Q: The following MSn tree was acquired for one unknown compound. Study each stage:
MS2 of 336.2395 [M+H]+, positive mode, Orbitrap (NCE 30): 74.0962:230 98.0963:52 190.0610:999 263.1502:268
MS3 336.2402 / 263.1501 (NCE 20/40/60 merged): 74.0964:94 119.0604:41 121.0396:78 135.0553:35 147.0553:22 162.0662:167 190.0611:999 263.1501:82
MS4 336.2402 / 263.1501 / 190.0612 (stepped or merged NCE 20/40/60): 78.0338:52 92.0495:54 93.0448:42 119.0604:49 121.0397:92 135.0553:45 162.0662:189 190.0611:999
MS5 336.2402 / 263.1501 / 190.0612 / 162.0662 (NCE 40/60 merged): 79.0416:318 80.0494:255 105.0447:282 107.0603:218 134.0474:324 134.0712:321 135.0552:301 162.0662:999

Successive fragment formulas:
C17H30N5O2+, minus C4H11N gives C13H19N4O2+, minus C4H11N gives C9H8N3O2+, minus CO gives C8H8N3O+
Formula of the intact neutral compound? C17H29N5O2. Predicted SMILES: CCN(CC)C(=O)Nc1cc(NC(=O)N(CC)CC)c(C)nc1C.
